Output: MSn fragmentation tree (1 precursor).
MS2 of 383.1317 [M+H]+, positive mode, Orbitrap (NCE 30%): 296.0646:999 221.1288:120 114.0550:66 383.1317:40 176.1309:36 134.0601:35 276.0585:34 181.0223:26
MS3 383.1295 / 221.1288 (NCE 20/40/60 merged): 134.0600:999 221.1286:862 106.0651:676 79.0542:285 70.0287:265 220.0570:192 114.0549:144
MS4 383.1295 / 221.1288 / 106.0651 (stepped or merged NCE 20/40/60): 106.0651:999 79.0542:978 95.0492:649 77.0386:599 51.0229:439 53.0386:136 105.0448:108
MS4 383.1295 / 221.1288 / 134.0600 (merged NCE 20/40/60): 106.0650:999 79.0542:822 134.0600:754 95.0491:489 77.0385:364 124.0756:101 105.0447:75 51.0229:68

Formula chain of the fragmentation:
C17H18F3N4O3+, minus C5HF3N2O gives C12H17N2O2+, minus C5H9NO2 gives C7H8N+
C17H18F3N4O3+, minus C5HF3N2O gives C12H17N2O2+, minus C4H9NO gives C8H8NO+
FORMULA: C17H17F3N4O3
SMILES: Cc1c(NC(=O)c2cc(C(F)(F)F)[nH]n2)cccc1C(=O)N1CCOCC1
